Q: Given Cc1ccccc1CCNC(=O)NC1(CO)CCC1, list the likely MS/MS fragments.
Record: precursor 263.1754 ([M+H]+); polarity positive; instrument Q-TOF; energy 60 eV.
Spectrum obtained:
{"mz": 91.0549, "i": 1.00}
{"mz": 117.0708, "i": 0.38}
{"mz": 77.0393, "i": 0.33}
{"mz": 119.0859, "i": 0.30}
{"mz": 103.0551, "i": 0.27}
{"mz": 67.0548, "i": 0.27}
{"mz": 115.0547, "i": 0.23}
{"mz": 104.0624, "i": 0.22}
{"mz": 84.0817, "i": 0.21}
{"mz": 93.0705, "i": 0.09}
{"mz": 65.0399, "i": 0.08}
{"mz": 78.0475, "i": 0.07}
